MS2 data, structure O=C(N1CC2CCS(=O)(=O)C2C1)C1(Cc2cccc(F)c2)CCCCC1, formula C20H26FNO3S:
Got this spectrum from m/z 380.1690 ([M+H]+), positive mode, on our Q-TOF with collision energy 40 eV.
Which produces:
strong (>30%): 109.045 [C7H6F+] 123.061 [C8H8F+]
medium (5-30%): 95.086 [C7H11+] 135.061 [C9H8F+] 162.059 [C6H12NO2S+] 191.124 [C13H16F+]
weak (<5%): 81.071 [C6H9+] 149.077 [C10H10F+]
